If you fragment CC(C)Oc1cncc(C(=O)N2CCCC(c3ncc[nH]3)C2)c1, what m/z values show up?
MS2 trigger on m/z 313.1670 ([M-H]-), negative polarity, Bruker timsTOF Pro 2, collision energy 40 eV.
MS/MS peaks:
m/z 271.1208 [100] 269.1050 [48] 253.1082 [2] 189.0669 [15] 176.0830 [5] 163.0511 [2] 150.1038 [3] 149.0354 [11] 148.0878 [6] 137.0355 [21] 136.0766 [3] 133.0765 [5] 133.0403 [2] 121.0766 [5] 119.0605 [2] 94.0301 [13] 93.0223 [9]
CCS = 173.6
